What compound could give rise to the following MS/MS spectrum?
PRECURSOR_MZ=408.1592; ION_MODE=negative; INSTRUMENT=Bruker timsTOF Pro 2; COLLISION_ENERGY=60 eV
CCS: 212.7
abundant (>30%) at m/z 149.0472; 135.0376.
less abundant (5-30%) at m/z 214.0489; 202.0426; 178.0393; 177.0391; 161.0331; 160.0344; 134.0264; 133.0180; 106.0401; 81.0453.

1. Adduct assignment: [M-H]-
2. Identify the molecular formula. C20H20FN7O2
3. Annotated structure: Cn1cc(-c2nc(C3CCCCCN3C(=O)c3cc(F)cc4[nH]cnc34)no2)cn1
4. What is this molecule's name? 6-fluoro-4-{2-[5-(1-methyl-1H-pyrazol-4-yl)-1,2,4-oxadiazol-3-yl]azepane-1-carbonyl}-1H-1,3-benzodiazole
